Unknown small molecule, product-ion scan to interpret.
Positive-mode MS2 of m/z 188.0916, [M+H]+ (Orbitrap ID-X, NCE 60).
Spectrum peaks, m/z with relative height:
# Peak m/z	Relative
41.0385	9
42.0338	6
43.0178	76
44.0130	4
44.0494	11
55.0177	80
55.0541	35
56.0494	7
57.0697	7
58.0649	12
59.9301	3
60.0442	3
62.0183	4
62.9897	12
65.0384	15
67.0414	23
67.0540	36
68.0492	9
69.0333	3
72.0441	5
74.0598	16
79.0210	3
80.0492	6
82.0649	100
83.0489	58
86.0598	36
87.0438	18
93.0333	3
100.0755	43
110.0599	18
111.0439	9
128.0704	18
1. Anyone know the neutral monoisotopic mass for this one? 187.0845
2. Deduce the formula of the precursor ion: C8H14NO4+
3. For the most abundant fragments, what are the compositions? 100.0755 C5H10NO+, 86.0598 C4H8NO+, 83.0489 C5H7O+, 82.0649 C5H8N+, 67.0540 C5H7+, 55.0541 C4H7+, 55.0177 C3H3O+, 43.0178 C2H3O+
4. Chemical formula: C8H13NO4
5. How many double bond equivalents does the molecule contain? 3
6. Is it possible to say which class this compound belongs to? Organic acids and derivatives > Keto acids and derivatives > Medium-chain keto acids and derivatives
7. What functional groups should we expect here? carboxylic acid; amide; ketone
8. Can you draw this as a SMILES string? CC(=O)NC(C)C(=O)CCC(=O)O
9. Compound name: Alaremycin 2
